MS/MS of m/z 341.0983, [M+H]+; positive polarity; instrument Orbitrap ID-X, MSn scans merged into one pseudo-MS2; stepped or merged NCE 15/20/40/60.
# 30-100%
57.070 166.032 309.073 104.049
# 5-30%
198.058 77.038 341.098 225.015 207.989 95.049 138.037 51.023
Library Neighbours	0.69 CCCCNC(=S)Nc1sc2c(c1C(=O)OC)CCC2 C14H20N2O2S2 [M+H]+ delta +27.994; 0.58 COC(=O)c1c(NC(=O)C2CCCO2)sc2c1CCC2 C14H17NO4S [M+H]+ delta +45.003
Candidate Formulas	C14H22ClFO4S (-0.3 ppm), C15H20N2O3S2 (-1.5 ppm), C9H19F3N2O6S (-1.7 ppm), C12H21FN2O4S2 (-4.9 ppm); 46 CHNOPSFCl formulas within 5 ppm
Formula	C15H20N2O3S2
Fragments	309.073 C14H17N2O2S2+, 225.015 C9H9N2OS2+, 207.989 C9H6NOS2+, 198.058 C9H12NO2S+, 166.032 C8H8NOS+, 138.037 C7H8NS+, 57.070 C4H9+, 51.023 C4H3+
Smiles	COC(=O)c1c(NC(=S)NC(=O)C(C)(C)C)sc2c1CCC2
Name	methyl 2-{[(2,2-dimethylpropanoyl)carbamothioyl]amino}-5,6-dihydro-4H-cyclopenta[b]thiophene-3-carboxylate
